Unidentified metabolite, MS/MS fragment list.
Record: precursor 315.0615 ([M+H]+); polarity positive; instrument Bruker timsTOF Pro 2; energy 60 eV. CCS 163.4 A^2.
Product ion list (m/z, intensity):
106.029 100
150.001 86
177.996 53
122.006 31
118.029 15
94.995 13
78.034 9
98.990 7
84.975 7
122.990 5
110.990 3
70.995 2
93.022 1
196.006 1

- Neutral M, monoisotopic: 314.0537
- Which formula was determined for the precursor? C13H13F2N2O3S+
- Assign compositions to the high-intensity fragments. 150.001 C7H4NOS+, 122.006 C6H4NS+, 118.029 C4H5FNO2+
- Looking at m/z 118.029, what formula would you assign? C4H5FNO2+
- Precursor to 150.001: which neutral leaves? C6H9F2NO2
- Formula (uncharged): C13H12F2N2O3S
- Degree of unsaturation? 8
- Functional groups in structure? amide; morpholine; furan; thiazole
- Molecular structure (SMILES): O=C(c1csc(-c2ccoc2)n1)N1CCOC(C(F)F)C1
- Give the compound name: 2-(difluoromethyl)-4-[2-(furan-3-yl)-1,3-thiazole-4-carbonyl]morpholine
